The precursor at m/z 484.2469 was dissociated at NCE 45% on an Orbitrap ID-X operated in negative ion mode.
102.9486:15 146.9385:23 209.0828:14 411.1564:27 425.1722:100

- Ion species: [M-H]-
- Mass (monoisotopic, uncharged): 485.2539
- From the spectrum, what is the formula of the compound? C27H31N7O2
- Chemical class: Anilides
- Which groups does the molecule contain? amide, methoxy, tertiary amine, aniline nitrogen, benzene ring, indole, pyrimidine
- SMILES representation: C=CC(=O)Nc1cc(Nc2nccc(-c3c[nH]c4ccccc34)n2)c(OC)cc1N(C)CCN(C)C
